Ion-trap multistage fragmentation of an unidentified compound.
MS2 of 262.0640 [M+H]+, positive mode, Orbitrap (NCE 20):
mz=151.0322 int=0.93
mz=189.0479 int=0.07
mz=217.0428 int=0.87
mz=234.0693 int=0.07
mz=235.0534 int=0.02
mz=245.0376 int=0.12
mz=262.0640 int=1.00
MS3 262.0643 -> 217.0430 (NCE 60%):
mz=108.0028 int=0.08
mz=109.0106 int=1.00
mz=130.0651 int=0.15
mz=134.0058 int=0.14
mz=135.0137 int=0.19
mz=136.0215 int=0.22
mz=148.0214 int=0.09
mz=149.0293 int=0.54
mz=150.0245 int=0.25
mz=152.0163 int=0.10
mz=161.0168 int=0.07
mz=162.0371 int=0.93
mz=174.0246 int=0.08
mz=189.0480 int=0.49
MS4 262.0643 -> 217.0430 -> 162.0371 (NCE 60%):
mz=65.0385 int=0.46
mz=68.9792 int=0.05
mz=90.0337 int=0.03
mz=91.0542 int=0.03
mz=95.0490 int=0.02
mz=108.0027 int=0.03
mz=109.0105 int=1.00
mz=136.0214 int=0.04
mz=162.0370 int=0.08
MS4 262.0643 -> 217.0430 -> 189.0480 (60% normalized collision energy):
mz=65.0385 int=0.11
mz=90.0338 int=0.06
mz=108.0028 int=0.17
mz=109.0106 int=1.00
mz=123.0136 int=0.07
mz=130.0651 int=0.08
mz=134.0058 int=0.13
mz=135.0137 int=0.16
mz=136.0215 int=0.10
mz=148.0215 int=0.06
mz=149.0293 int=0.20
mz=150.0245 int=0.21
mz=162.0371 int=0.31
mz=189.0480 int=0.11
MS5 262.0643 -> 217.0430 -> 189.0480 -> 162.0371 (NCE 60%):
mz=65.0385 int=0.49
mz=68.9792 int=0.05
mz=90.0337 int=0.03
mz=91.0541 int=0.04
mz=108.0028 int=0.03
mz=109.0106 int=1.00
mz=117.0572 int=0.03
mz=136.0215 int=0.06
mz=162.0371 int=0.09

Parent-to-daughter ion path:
C12H12N3O2S+ -(CH3NO)-> C11H9N2OS+ -(C2HNO)-> C9H8NS+
C12H12N3O2S+ -(CH3NO)-> C11H9N2OS+ -(CO)-> C10H9N2S+ -(CHN)-> C9H8NS+
1. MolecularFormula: C12H11N3O2S
2. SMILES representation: O=C1CCC(Nc2nc3ccccc3s2)C(=O)N1
